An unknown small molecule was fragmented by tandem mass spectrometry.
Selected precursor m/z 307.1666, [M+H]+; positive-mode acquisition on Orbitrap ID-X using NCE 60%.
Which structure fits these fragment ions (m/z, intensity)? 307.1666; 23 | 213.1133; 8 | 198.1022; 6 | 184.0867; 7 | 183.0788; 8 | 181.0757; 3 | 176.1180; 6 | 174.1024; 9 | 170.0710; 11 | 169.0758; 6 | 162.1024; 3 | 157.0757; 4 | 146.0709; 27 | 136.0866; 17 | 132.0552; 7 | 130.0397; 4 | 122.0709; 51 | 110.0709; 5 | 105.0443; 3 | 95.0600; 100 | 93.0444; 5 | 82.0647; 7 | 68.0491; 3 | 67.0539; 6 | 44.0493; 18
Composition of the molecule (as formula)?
C17H18N6
Which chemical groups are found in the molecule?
aniline nitrogen, nitrile, pyridine, pyrrolidine, pyrimidine
Propose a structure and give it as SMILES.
Cc1cncnc1N1CC2CN(c3cccnc3C#N)CC2C1
